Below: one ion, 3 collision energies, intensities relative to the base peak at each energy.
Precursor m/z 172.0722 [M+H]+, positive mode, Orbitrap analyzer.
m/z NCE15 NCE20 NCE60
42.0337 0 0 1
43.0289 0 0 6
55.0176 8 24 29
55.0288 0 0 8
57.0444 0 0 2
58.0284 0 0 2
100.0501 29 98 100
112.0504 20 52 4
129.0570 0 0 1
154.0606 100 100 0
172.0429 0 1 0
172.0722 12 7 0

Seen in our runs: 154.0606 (C6H8N3O2+) tops the low-energy scan, 100.0501 (C3H6N3O+) tops the high-energy scan.
1. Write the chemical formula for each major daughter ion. 154.0606 C6H8N3O2+, 112.0504 C4H6N3O+, 100.0501 C3H6N3O+, 55.0176 C3H3O+
2. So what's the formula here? C6H9N3O3
3. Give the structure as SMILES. Cn1cnn(CCC(=O)O)c1=O
